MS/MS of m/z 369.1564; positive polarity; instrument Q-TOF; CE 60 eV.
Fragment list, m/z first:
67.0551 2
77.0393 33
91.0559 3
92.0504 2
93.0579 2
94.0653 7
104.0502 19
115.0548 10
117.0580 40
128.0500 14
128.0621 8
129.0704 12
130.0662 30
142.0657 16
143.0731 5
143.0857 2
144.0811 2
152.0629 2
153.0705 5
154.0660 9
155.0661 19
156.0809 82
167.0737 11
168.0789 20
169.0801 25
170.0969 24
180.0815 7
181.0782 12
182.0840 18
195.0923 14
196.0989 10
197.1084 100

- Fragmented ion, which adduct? [M+H]+
- Neutral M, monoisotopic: 368.1485
- Precursor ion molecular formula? C19H21N4O4+
- Give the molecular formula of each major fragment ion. 197.1084 C13H13N2+; 195.0923 C13H11N2+; 182.0840 C12H10N2+; 181.0782 C12H9N2+; 167.0737 C12H9N+; 154.0660 C11H8N+; 104.0502 C7H6N+; 77.0393 C6H5+
- The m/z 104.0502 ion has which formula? C7H6N+
- What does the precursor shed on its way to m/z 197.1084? C6H8N2O4
- Hallmark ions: 77.0393 = phenyl
- Which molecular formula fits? C19H20N4O4
- What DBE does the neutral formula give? 12
- What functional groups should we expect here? ester; imide; urea; benzene ring; pyrazole
- Propose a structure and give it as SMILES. C1CCc2c1c(COC(=O)CCC1NC(=O)NC1=O)nn2-c1ccccc1
- Name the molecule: {1-phenyl-1H,4H,5H,6H-cyclopenta[c]pyrazol-3-yl}methyl 3-(2,5-dioxoimidazolidin-4-yl)propanoate
